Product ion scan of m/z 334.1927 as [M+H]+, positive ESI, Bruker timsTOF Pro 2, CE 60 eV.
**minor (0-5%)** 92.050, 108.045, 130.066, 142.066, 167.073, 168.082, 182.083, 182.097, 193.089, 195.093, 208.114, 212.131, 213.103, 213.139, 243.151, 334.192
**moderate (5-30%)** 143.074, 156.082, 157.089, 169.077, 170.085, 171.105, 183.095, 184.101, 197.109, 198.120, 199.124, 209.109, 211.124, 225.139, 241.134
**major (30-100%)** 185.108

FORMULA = C21H23N3O
SMILES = CCc1cc(N2CCC(OCc3ccncc3)C2)c2ccccc2n1
